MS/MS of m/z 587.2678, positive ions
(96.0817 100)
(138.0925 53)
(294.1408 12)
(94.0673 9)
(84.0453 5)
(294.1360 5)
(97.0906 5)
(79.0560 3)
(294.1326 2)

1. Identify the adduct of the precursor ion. [2M+H]+
2. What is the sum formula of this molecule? C13H19N5OS
3. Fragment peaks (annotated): 138.0925 C8H12NO+; 96.0817 C6H10N+; 84.0453 C4H6NO+
4. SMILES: CC(C)(C)c1cnc(CSc2nnc(N)n2C2CC2)o1
5. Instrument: Bruker timsTOF Pro 2
6. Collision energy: 60 eV
